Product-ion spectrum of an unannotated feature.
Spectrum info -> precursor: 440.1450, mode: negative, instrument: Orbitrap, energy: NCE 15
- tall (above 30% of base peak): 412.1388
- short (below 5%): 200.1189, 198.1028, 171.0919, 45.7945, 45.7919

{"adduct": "[M-H]-", "precursor_ion": "C21H17F3N7O-", "fragments": "200.1189 C12H14N3-", "formula": "C21H18F3N7O", "smiles": "Cc1ccc2nc(C3CCCN3C(=O)c3cn(-c4ccc(C(F)(F)F)cn4)nn3)[nH]c2c1"}
